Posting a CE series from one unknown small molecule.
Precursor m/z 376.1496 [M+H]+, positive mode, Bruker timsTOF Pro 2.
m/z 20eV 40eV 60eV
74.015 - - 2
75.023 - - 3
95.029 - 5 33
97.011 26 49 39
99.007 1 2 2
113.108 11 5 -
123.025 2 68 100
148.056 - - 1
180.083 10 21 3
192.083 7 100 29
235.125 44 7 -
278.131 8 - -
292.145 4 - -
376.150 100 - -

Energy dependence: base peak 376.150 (C19H23FN3O2S+) at low CE -> 123.025 (C7H4FO+) at high CE.
formula: C19H22FN3O2S
smiles: O=C(CN1CCCN(C(=O)c2ccc(F)cc2)CC1)NCc1cccs1
